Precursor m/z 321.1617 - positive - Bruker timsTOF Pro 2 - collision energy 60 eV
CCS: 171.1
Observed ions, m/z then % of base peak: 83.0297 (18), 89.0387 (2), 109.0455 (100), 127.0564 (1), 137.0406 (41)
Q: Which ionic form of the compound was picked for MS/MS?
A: [M+H]+
Q: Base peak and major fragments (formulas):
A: 137.0406 C8H6FO+, 109.0455 C7H6F+
Q: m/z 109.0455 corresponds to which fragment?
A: C7H6F+
Q: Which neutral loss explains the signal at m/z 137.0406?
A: C9H16N2O2
Q: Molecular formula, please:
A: C17H21FN2O3
Q: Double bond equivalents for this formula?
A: 8
Q: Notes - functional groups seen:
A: amide; benzene ring; piperidine; morpholine; aryl fluoride
Q: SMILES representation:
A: CC(=O)N1CCOC2CCN(C(=O)c3ccc(F)c(C)c3)CC21
